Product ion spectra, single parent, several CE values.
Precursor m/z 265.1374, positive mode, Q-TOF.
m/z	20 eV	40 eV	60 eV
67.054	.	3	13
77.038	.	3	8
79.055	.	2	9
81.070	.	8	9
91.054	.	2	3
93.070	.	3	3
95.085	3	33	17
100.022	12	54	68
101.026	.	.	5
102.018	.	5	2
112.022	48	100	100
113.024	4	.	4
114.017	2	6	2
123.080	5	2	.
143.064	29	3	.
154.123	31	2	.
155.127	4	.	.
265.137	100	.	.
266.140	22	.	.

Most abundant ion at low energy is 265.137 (C14H21N2OS+); at high energy it is 112.022 (C5H6NS+).
{"adduct": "[M+H-H2O]+", "fragments": "154.123 C9H16NO+; 143.064 C6H11N2S+; 112.022 C5H6NS+; 100.022 C4H6NS+; 95.085 C7H11+; 67.054 C5H7+", "formula": "C14H22N2O2S", "smiles": "C1(CC(=O)N(C)CCc2nccs2)CCCCC1O"}
